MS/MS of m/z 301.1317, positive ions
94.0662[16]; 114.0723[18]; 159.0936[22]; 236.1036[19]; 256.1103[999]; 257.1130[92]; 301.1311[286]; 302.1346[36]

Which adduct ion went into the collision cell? [M+H]+. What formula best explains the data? C12H17FN4O4. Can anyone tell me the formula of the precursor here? C12H18FN4O4+. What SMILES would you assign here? COc1cc(C(=O)NCC2CC(F)CN2CC(N)=O)on1. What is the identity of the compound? N-{[(2S,4S)-1-(carbamoylmethyl)-4-fluoropyrrolidin-2-yl]methyl}-3-methoxy-1,2-oxazole-5-carboxamide. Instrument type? Bruker timsTOF Pro 2. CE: 20 eV. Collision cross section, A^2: 168.1.
